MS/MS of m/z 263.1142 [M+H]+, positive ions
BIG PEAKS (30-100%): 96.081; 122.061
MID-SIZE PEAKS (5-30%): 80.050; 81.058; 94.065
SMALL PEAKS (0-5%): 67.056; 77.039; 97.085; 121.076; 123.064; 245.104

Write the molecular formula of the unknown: C12H14N4O3. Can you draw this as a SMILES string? Cc1ccc(C(=O)Nc2ccn(CC(=O)O)n2)n1C. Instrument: Bruker timsTOF Pro 2. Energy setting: 40 eV. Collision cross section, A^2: 161.2.
